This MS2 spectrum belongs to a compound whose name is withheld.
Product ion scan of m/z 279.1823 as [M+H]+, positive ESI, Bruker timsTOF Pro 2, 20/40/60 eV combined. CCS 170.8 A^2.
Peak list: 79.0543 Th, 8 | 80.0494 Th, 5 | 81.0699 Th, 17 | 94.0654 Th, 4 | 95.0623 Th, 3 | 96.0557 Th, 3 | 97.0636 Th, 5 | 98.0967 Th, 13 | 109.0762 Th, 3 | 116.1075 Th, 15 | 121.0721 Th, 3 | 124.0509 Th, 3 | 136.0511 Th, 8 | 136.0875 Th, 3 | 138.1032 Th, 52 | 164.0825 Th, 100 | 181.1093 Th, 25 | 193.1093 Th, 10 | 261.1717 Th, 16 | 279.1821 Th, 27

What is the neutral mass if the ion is [M+H]+? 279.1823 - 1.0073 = 278.1750 Da.
Only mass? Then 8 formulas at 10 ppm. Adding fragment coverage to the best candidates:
C11H23FN4O3 -1.4 ppm, 23%
C14H22N4O2 +2.7 ppm, 99%
C9H23ClN8 +5.8 ppm, 61%
C11H26N4O2S -9.4 ppm, 18%
The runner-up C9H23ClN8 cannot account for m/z 261.1717, which C14H22N4O2 explains as C14H21N4O+.
Result: C14H22N4O2 explains the most MS/MS signal at +2.7 ppm, RDBE 6.
Interpreting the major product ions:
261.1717 C14H21N4O+, loss of water (H2O)
181.1093 C8H13N4O+, loss of C6H10O
164.0825 C8H10N3O+, loss of C6H13NO
138.1032 C7H12N3+, loss of C7H11NO2
81.0699 C6H9+, loss of C8H14N4O2
Compound: 3-(5-cyclopropyl-1-methyl-1H-pyrazol-3-yl)-1-{[(1S,2R)-2-hydroxycyclopentyl]methyl}urea. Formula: C14H22N4O2. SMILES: n1c(NC(=O)NCC2CCCC2O)cc(C2CC2)n1C.
